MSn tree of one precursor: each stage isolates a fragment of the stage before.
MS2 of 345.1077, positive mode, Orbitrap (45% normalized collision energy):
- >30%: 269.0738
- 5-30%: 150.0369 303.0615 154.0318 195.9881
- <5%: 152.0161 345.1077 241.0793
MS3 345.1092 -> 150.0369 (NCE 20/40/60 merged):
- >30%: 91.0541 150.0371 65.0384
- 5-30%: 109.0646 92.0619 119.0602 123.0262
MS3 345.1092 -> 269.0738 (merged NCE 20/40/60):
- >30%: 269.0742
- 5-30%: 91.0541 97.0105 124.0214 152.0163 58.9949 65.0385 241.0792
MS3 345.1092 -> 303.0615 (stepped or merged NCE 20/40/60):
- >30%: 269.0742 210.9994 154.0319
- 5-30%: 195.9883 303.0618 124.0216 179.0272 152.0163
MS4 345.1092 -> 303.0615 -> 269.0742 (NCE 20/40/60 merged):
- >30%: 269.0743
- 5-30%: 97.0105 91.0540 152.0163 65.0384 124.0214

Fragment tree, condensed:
C18H21N2OS2+ -(C3H8S)-> C15H13N2OS+
C18H21N2OS2+ -(C3H6)-> C15H15N2OS2+ -(H2S)-> C15H13N2OS+
Q: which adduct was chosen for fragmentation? [M+H]+
So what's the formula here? C18H20N2OS2
Can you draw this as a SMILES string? CCCSc1nc2sc(C)c(C)c2c(=O)n1-c1cccc(C)c1
